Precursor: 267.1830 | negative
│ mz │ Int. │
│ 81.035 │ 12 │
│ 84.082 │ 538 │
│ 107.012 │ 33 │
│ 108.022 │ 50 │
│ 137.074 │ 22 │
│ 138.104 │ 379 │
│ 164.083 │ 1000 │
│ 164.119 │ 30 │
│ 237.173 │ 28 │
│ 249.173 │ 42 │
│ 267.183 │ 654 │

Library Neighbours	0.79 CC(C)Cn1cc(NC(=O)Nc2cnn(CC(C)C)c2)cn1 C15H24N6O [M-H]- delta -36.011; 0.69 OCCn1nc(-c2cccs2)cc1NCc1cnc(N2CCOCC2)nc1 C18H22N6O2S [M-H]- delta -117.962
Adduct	[M-H]-
Neutral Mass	268.1899
Formula	C13H24N4O2
Precursor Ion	C13H23N4O2-
Fragments	164.083 C8H10N3O-; 138.104 C7H12N3-; 84.082 C5H10N-
Smiles	CC(C)Cn1cc(NC(=O)N(CCO)C(C)C)cn1
Instrument	Bruker timsTOF Pro 2
Collision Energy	20 eV
Ccs	172.9
